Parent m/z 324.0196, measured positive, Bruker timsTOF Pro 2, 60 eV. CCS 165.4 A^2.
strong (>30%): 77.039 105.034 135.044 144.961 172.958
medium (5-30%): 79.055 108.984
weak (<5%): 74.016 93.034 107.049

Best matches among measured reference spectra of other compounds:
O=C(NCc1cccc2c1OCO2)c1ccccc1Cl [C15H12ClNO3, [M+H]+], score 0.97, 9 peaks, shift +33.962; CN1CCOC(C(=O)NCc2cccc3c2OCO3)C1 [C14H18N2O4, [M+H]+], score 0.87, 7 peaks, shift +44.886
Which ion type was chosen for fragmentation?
[M+H]+
Molecular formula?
C15H11Cl2NO3
Any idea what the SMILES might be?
O=C(NCc1cccc2c1OCO2)c1c(Cl)cccc1Cl
